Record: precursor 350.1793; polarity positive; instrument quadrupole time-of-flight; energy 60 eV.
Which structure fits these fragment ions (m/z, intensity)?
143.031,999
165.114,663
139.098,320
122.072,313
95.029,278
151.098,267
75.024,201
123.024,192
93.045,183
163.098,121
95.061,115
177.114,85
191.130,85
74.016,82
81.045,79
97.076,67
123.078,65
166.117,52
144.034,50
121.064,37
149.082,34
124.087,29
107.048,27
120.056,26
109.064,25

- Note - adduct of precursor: [M+H]+
- Exact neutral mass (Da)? 349.1714
- Calculated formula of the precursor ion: C17H22F2N5O+
- What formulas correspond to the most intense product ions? 165.114 C8H13N4+, 151.098 C7H11N4+, 143.031 C7H5F2O+, 139.098 C6H11N4+, 123.024 C7H4FO+, 122.072 C6H8N3+, 95.029 C6H4F+, 93.045 C5H5N2+
- What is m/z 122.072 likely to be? C6H8N3+
- Identify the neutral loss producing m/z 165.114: C9H9F2NO
- Chemical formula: C17H21F2N5O
- Calculate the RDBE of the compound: 9
- Key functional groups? phenol; tertiary amine; aniline nitrogen; benzene ring; piperazine; pyrimidine; aryl fluoride
- Top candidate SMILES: CN(C)c1nccc(N2CCN(Cc3cc(F)c(O)c(F)c3)CC2)n1
